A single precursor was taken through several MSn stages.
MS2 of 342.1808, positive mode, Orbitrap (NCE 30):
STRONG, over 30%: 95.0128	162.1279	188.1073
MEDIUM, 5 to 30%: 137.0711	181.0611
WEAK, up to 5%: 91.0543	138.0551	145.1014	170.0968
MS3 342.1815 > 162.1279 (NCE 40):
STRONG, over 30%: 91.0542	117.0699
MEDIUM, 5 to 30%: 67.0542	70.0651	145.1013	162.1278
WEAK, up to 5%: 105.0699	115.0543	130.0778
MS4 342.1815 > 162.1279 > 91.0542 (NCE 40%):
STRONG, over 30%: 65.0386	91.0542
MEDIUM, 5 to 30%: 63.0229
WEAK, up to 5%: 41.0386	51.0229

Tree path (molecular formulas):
C19H24N3O3+ -(C8H8N2O3)-> C11H16N+ -(C4H9N)-> C7H7+
Adduct: [M+H]+
Formula: C19H23N3O3
Smiles: O=C(NCCNC(=O)N1CCCC1Cc1ccccc1)c1ccco1
